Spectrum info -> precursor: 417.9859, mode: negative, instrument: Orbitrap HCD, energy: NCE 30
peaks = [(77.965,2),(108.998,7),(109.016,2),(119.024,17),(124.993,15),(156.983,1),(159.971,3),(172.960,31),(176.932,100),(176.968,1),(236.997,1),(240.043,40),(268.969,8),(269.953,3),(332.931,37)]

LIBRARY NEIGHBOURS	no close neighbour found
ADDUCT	[M-H]-
CANDIDATE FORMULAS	C15H15Cl2N3O3S2 (0.0 ppm), C14H15ClN3O4PS2 (+0.4 ppm), C13H11ClN3O9P (+2.5 ppm), C13H10F5NO5S2 (+2.7 ppm), C9H15ClF4N3O3PS2 (+3.5 ppm); 132 CHNOPSFCl formulas within 5 ppm
FORMULA	C15H15Cl2N3O3S2
CLASS	Thioethers / Aryl thioethers
SMILES	CCCNC(=O)NS(=O)(=O)c1cnccc1Sc1ccc(Cl)c(Cl)c1
NAME	1-[[4-[(3,4-dichlorophenyl)thio]-3-pyridinyl]sulfonyl]-3-propylurea
